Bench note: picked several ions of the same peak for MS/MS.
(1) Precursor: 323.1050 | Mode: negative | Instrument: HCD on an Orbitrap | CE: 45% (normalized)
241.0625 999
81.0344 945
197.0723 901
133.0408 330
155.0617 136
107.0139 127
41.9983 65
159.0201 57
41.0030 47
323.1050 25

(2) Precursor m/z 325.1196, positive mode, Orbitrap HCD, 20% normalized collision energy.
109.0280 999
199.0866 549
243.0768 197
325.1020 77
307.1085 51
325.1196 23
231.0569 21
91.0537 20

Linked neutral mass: 324.1123 from 323.1050 as [M-H]-; 324.1123 from 325.1196 as [M+H]+
FORMULA	C18H16N2O4
FRAGMENTS	from the [M+H]+ precursor, 307.1085 C18H15N2O3+; 243.0768 C13H11N2O3+; 199.0866 C12H11N2O+; 109.0280 C6H5O2+
SMILES	Cc1ccc(C(=O)Nc2ccccc2NC(=O)c2ccc(C)o2)o1
NAME	5-methyl-N-{2-[(5-methyl-2-furoyl)amino]phenyl}-2-furamide
